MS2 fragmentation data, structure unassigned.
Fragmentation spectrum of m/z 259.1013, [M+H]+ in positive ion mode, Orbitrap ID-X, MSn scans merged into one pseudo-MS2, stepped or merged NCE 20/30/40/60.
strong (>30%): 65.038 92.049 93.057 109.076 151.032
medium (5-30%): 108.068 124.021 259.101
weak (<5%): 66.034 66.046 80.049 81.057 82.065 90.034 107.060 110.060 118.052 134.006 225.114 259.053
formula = C13H14N4S
groups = aniline nitrogen; thiol; benzene ring
smiles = Nc1ccc(N=C(S)Nc2ccc(N)cc2)cc1
name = 1,3-bis(4-aminophenyl)thiourea
